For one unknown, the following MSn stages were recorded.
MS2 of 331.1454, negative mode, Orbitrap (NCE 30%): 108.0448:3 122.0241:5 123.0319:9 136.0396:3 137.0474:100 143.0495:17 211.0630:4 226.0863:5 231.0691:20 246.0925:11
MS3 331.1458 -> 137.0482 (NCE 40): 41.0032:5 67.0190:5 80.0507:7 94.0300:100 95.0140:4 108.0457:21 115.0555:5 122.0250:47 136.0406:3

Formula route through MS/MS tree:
C18H20FN2O3- -(C11H13FNO)-> C7H7NO2-
1. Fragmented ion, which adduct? [M-H]-
2. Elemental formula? C18H21FN2O3
3. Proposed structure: Cc1cc(=O)c(OCc2ccccc2F)cn1CC(=O)NC(C)C
